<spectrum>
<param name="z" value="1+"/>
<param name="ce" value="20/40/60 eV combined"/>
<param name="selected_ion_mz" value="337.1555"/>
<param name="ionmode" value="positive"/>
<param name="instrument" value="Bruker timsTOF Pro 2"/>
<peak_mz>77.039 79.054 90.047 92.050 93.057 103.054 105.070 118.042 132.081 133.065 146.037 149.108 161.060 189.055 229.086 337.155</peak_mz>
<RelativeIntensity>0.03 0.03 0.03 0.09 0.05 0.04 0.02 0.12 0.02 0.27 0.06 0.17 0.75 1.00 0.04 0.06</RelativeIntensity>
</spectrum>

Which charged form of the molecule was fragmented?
[M+H]+
So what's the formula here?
C20H20N2O3
Propose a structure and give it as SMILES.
COc1ccc2c(CC(=O)N(Cc3cccnc3)C3CC3)coc2c1
